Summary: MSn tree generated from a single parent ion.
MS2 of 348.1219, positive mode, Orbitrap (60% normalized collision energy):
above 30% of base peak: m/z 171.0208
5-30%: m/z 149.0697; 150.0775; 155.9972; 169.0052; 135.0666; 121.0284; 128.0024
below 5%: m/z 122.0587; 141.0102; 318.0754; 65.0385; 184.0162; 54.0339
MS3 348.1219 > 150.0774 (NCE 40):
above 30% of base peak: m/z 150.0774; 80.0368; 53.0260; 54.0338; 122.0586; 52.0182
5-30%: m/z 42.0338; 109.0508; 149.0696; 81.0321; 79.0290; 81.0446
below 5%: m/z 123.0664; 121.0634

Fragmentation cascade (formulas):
C16H19ClN5O2+ -(C10H11ClO2)-> C6H8N5+
Precursor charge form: [M+H]+. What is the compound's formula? C16H18ClN5O2. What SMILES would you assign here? CCOc1c(Cl)cc(CNc2ccc3nc(C)nn3n2)cc1OC.
